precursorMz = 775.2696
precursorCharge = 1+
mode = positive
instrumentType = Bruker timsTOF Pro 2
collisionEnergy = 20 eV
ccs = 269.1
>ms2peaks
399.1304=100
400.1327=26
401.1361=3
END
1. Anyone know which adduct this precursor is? [2M+Na]+
2. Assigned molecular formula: C20H19F3N2O2
